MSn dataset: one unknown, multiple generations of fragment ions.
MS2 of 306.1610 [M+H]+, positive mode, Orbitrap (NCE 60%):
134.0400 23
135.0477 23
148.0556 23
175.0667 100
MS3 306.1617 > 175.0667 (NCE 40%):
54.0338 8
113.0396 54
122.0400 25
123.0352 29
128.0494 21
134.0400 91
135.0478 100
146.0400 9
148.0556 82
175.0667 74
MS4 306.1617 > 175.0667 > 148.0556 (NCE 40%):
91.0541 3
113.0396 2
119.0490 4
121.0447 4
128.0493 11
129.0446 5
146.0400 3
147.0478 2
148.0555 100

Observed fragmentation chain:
C16H21FN3O2+ -(C6H13NO2)-> C10H8FN2+ -(CHN)-> C9H7FN+
Give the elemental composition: C16H20FN3O2. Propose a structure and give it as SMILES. OCCC1COCCN1Cc1ccn(-c2cccc(F)c2)n1.
